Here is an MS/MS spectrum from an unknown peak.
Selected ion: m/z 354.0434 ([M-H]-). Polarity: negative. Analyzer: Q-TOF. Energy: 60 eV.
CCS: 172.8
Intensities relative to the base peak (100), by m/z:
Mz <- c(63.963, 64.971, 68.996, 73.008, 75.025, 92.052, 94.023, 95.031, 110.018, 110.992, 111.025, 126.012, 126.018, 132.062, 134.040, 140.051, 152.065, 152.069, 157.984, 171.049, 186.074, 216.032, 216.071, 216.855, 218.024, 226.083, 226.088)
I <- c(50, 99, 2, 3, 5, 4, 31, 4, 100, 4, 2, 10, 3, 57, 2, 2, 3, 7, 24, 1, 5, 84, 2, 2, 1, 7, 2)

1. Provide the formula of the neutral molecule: C13H13F4NO4S
2. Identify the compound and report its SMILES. C1CC(C(F)(F)F)CN(S(=O)(=O)c2cc(C(=O)O)ccc2F)C1
